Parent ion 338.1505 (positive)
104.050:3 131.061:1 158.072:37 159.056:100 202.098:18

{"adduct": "[M+H]+", "neutral_mass": "337.1426", "candidate_formulas": "C19H19N3O3 (+1.7 ppm), C17H18F3N3O (+9.0 ppm), C16H20F5NO (-9.7 ppm); 48 CHNOPSFCl formulas within 10 ppm", "formula": "C19H19N3O3", "fragments": "202.098 C11H12N3O+; 159.056 C9H7N2O+; 158.072 C9H8N3+", "smiles": "Cn1nc(C(=O)N2CCOc3ccccc3C2CO)c2ccccc21", "instrument": "Bruker timsTOF Pro 2", "collision_energy": "40 eV", "ccs": "254.1"}
